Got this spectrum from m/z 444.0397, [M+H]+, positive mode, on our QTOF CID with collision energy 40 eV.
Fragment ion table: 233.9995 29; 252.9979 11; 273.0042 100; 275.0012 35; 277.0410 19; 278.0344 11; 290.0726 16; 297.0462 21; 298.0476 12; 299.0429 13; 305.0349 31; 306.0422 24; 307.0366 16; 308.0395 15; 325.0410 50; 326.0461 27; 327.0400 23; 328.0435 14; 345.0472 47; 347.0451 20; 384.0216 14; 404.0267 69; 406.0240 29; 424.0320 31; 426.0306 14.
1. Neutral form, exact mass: 443.0318
2. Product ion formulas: 424.0320 C18H13ClF2N3O3S+; 404.0267 C18H12ClFN3O3S+; 384.0216 C18H11ClN3O3S+; 273.0042 C11H5ClF3N2O+; 252.9979 C11H4ClF2N2O+
3. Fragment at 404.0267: C18H12ClFN3O3S+
4. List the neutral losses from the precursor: FH (hydrogen fluoride) to 424.0320
5. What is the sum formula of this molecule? C18H13ClF3N3O3S
6. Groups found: amide, sulfone, benzene ring, pyrazole, trifluoromethyl, aryl chloride
7. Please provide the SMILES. CS(=O)(=O)c1ccc(NC(=O)c2cnn(-c3ccc(Cl)cc3)c2C(F)(F)F)cc1
